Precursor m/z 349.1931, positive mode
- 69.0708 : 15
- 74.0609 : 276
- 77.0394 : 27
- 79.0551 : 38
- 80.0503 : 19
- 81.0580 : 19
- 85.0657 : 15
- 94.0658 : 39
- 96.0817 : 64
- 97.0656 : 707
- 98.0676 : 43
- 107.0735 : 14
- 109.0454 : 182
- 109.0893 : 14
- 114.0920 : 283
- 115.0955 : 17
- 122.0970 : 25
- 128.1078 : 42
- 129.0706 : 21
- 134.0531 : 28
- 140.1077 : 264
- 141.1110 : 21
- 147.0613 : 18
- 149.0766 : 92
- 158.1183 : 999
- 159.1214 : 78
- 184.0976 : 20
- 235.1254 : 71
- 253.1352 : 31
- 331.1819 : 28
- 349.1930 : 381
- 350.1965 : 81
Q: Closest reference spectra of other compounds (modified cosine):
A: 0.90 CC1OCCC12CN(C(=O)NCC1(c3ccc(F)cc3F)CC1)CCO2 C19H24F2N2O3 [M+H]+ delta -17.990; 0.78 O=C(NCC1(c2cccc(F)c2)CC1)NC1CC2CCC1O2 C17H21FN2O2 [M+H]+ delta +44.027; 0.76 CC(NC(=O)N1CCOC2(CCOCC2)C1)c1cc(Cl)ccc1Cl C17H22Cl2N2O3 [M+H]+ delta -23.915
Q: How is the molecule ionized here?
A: [M+H]+
Q: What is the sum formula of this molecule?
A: C19H25FN2O3
Q: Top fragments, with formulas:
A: 158.1183 C8H16NO2+, 114.0920 C6H12NO+, 97.0656 C6H9O+
Q: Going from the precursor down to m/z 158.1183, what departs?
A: C11H10FNO
Q: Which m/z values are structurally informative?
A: 109.0454 = fluorobenzyl
Q: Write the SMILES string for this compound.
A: C12(CCOC1C)CN(C(=O)NC1CC(c3cccc(F)c3)C1)CCO2
Q: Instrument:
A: Bruker timsTOF Pro 2
Q: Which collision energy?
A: 20/40/60 eV combined
Q: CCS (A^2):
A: 191.3
